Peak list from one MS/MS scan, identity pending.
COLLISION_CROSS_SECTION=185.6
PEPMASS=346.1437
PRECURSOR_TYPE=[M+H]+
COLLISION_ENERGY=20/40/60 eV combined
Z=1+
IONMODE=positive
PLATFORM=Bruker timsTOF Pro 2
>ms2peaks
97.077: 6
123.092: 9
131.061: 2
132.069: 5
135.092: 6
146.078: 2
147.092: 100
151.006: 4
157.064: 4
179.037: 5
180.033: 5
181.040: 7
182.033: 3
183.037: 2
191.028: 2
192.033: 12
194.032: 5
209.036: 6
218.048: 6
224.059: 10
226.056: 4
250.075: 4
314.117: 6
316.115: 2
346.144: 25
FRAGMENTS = 314.117 C16H17ClN5+, 224.059 C10H11ClN3O+, 218.048 C11H9ClN3+, 192.033 C9H7ClN3+, 147.092 C9H11N2+, 135.092 C8H11N2+, 123.092 C7H11N2+, 97.077 C5H9N2+
FORMULA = C17H20ClN5O
RDBE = 10
GROUPS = methoxy; nitrile; pyridine; pyrrolidine; imidazole; aryl chloride
SMILES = COC1CC(c2nc(C)c(C)[nH]2)N(c2ncc(Cl)c(C)c2C#N)C1
